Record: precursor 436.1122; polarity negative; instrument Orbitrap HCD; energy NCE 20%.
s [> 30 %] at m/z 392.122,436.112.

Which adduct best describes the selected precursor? [M-H]-
Possible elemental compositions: C16H24ClN3O9 (-1.4 ppm), C12H29Cl2N7O2S2 (-1.5 ppm), C23H17F2N3O4 (+1.7 ppm), C22H22ClF2NO4 (-2.4 ppm), C16H25F5NO3PS (-4.2 ppm); 125 CHNOPSFCl formulas within 5 ppm
Molecular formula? C22H22ClF2NO4
Molecular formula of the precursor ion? C22H21ClF2NO4-
Exercise: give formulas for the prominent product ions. 392.122 C21H21ClF2NO2-
So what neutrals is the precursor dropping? CO2 (carbon dioxide) to 392.122
Equivalents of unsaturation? 11
Class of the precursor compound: Benzene and substituted derivatives / Anilides
2D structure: CC1(C)CCC(C)(C)c2c1cc(C(=O)Nc1cc(F)c(C(=O)O)c(F)c1)c(O)c2Cl
